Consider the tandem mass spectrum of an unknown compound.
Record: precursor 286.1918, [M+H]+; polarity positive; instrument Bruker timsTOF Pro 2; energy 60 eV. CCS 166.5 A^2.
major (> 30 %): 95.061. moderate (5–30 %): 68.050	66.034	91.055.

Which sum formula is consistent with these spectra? C17H23N3O
SMILES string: Cc1n[nH]cc1CNCC1CCCOC1c1ccccc1
